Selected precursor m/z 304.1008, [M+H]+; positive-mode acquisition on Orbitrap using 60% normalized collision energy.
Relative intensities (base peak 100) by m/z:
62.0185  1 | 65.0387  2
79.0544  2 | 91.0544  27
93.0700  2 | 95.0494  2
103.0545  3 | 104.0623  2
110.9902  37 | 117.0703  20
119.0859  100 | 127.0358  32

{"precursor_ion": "C16H18NO3S+", "diagnostic_ions": "91.0544 = benzyl/tropylium", "formula": "C16H17NO3S", "smiles": "Cc1ccc(C(C)NC(=O)COC(=O)c2cccs2)cc1"}
